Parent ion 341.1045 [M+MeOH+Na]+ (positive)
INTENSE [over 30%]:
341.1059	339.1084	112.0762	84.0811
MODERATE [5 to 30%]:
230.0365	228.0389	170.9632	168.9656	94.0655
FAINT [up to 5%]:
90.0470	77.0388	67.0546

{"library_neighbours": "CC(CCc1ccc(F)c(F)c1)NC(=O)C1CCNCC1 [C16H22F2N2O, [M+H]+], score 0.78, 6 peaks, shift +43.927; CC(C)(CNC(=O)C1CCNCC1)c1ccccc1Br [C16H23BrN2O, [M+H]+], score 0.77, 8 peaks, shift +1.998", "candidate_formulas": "C9H17F2N2O4P (-1.2 ppm), C13H16ClFN2O2 (+2.2 ppm), C10H14N4O6 (-7.9 ppm); 38 CHNOPSFCl formulas within 10 ppm", "formula": "C13H16ClFN2O2", "fragments": "112.0762 C6H10NO+; 94.0655 C6H8N+; 84.0811 C5H10N+; 77.0388 C6H5+", "diagnostic_ions": "77.0388 = phenyl", "smiles": "O=C(O)CN1CCN(Cc2c(F)cccc2Cl)CC1", "instrument": "Bruker timsTOF Pro 2", "collision_energy": "stepped 20/40/60 eV", "ccs": "171.8"}
